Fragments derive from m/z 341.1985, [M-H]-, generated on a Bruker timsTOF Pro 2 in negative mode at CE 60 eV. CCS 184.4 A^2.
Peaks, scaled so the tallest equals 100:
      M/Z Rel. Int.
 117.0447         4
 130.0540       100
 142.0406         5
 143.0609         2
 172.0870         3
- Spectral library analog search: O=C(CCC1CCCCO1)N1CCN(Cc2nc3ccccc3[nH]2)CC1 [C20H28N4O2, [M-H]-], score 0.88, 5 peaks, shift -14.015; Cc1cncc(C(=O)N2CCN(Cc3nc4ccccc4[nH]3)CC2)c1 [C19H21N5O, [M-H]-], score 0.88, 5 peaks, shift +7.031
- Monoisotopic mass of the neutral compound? 342.2056
- Deduce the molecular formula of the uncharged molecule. C19H26N4O2
- Give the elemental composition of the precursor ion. C19H25N4O2-
- Fragment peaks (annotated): 142.0406 C8H4N3-; 130.0540 C8H6N2-; 117.0447 C7H5N2-
- Which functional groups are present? amide, methoxy, tertiary amine, benzene ring, piperazine, imidazole
- Name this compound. 2-({4-[1-(2-methoxyethyl)cyclopropanecarbonyl]piperazin-1-yl}methyl)-1H-1,3-benzodiazole
- 2D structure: COCCC1(C(=O)N2CCN(Cc3nc4ccccc4[nH]3)CC2)CC1
